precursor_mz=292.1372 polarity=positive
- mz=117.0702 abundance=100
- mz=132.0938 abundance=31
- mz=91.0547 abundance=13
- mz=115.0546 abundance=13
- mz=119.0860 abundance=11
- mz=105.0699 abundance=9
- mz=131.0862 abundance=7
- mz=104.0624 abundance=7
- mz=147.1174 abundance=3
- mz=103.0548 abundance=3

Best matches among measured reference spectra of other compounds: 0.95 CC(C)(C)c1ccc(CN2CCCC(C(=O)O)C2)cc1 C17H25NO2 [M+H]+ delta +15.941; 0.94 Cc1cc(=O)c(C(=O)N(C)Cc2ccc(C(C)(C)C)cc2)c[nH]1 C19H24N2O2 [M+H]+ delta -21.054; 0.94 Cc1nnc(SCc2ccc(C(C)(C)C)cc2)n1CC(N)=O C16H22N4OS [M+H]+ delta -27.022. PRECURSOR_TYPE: [M+H]+. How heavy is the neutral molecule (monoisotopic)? 291.1293. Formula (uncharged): C16H21NO2S. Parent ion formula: C16H22NO2S+. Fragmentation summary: 147.1174 C11H15+, 132.0938 C10H12+, 131.0862 C10H11+, 119.0860 C9H11+, 117.0702 C9H9+, 115.0546 C9H7+, 91.0547 C7H7+. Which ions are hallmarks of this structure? 91.0547 = benzyl/tropylium. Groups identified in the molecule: benzene ring. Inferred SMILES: Cc1cc(CS(=O)Cc2ccc(C(C)(C)C)cc2)no1. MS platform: Bruker timsTOF Pro 2. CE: 60 eV. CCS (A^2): 172.6.
